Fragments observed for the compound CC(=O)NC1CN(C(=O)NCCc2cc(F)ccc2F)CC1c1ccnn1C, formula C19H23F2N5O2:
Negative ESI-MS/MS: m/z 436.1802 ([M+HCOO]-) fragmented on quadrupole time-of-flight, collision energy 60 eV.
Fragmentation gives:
• 81.044 <16>
• 95.061 <32>
• 97.039 <24>
• 98.048 <74>
• 111.057 <24>
• 127.037 <100>
• 164.084 <16>
• 207.123 <66>
Collision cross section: 212.7
